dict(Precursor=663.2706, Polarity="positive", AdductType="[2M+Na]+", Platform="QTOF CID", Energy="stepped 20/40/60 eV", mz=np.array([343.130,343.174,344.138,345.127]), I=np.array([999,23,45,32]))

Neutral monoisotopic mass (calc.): 320.1404. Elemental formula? C16H21ClN4O. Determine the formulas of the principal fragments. 343.130 C16H21ClN4NaO+.
